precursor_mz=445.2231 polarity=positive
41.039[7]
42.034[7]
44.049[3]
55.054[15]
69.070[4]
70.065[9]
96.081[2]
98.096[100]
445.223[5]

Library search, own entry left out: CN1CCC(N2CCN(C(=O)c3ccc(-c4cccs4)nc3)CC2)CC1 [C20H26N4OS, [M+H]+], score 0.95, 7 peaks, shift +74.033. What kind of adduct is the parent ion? [M+H]+. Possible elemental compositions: C26H36O2S2 (+0.3 ppm), C26H28N4O3 (-0.7 ppm), C23H37FO3S2 (-2.2 ppm), C15H30F2N6O7 (+3.2 ppm); 71 CHNOPSFCl formulas within 5 ppm. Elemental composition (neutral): C26H28N4O3. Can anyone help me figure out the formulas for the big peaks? 98.096 C6H12N+; 70.065 C4H8N+; 55.054 C4H7+; 42.034 C2H4N+; 41.039 C3H5+. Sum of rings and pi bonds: 15. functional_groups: amide; lactam; methoxy; tertiary amine; benzene ring; indole; piperidine. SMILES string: COc1ccc2[nH]cc(C=C3C(=O)Nc4ccc(NC(=O)CCN5CCCCC5)cc43)c2c1. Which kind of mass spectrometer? Orbitrap ID-X, MSn scans merged into one pseudo-MS2. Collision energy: merged NCE 20/30/40/60.
